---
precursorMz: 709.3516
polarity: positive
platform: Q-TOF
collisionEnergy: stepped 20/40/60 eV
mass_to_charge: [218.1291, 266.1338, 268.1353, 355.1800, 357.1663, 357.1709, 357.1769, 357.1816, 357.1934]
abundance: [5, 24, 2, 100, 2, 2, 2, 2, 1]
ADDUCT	[2M+H]+
NEUTRAL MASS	354.1726
FORMULA	C16H26N4O3S
FRAGMENTS	355.1800 C16H27N4O3S+; 218.1291 C12H16N3O+
SMILES	CON(C)C(=O)C(CCSC)NC(=O)c1cnc2n1C(C)CCC2
